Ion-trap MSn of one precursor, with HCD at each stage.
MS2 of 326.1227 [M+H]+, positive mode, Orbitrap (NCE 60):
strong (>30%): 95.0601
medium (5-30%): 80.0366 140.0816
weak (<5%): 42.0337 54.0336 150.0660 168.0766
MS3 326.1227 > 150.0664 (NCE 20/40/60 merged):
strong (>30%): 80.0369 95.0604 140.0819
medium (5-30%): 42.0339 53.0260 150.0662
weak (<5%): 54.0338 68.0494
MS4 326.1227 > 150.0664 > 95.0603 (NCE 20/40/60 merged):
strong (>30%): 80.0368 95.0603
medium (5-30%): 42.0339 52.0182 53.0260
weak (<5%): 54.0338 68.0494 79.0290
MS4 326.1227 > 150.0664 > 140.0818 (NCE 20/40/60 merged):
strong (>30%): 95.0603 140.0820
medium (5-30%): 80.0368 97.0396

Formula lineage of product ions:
C14H15F3N5O+ -(C7H7F3N2)-> C7H8N3O+ -(C2HNO)-> C5H7N2+
- Elemental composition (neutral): C14H14F3N5O
- Assigned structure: CN(C)c1cnc(C(=O)N(CC(F)(F)F)c2ccccn2)cn1
